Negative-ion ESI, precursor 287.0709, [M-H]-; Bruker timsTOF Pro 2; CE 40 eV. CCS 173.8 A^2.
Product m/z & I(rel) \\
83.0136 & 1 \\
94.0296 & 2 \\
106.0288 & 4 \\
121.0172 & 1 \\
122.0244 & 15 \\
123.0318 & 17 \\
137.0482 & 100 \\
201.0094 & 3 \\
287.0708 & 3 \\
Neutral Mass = 288.0780
Precursor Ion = C11H15N2O5S-
Formula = C11H16N2O5S
Groups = phenol; methoxy; aniline nitrogen; sulfonamide; benzene ring; morpholine
Smiles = COc1cc(O)cc(NS(=O)(=O)N2CCOCC2)c1
Name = N-(3-hydroxy-5-methoxyphenyl)morpholine-4-sulfonamide
